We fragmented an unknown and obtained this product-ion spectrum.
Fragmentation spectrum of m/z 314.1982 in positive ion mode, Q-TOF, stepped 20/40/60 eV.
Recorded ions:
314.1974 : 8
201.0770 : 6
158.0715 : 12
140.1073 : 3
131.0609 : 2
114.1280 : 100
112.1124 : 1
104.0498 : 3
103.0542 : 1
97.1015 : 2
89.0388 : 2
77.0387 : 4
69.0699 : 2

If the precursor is [M+H]+, then M = 314.1982 - 1.0073 = 313.1909 Da.
Filtering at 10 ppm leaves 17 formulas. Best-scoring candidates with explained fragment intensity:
C14H24FN5O2 -1.5 ppm, 85%
C17H23N5O +2.1 ppm, 100%
C15H28N3O2P -3.2 ppm, 85%
C16H27NO5 +6.4 ppm, 85%
Annotation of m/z 131.0609 as C8H7N2+ requires C17H23N5O; C16H27NO5 cannot supply it.
Formula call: C17H23N5O | +2.1 ppm | RDBE 9
Product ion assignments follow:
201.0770 C10H9N4O+, loss of C7H15N
158.0715 C9H8N3+, loss of C8H16N2O
114.1280 C7H16N+, loss of C10H8N4O
104.0498 C7H6N+, loss of C10H18N4O
77.0387 C6H5+, loss of C11H19N5O; phenyl
Rough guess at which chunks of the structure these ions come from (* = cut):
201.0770 *C(=O)NCc1cccc(-n2cncn2)c1
158.0715 *Cc1cccc(-n2cncn2)c1
114.1280 *N1CCC(C)CC1C
104.0498 *NCc1cccc(*)c1
In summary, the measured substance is CC1CCN(C(=O)NCc2cccc(-n3cncn3)c2)C(C)C1, of composition C17H23N5O.
